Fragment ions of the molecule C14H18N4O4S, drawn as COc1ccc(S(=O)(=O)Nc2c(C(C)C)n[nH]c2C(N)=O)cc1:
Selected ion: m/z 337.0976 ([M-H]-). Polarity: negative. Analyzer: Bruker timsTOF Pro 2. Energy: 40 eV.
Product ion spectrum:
│ m/z │ Intensity (%) │ assignment │
│ 63.9635 │ 6 │ O2S- │
│ 92.0271 │ 4 │ C4H2N3- │
│ 107.0508 │ 56 │ C7H7O- │
│ 108.0219 │ 9 │ C4H2N3O- │
│ 155.9886 │ 14 │  │
│ 171.0122 │ 100 │ C7H7O3S- │
CCS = 174.7
